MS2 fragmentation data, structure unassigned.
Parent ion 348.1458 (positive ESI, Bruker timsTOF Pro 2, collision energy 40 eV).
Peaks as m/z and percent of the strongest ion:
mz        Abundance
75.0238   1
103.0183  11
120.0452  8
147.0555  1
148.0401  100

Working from [M+H]+: M = 348.1458 - 1.0073 = 347.1385 Da.
63 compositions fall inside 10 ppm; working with C19H17N5O2 (+0.9 ppm; RDBE 14).
Breaking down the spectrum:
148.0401 C8H6NO2+, loss of C11H12N4
120.0452 C7H6NO+, loss of C12H12N4O
103.0183 C7H3O+, loss of C12H15N5O
The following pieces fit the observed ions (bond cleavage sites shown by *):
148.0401 *C(=O)c1ccc(C(N)=O)cc1
120.0452 *c1ccc(C(N)=O)cc1
Correct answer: NC(=O)c1ccc(C(=O)N2CC(n3cc(-c4ccccc4)nn3)C2)cc1 with formula C19H17N5O2
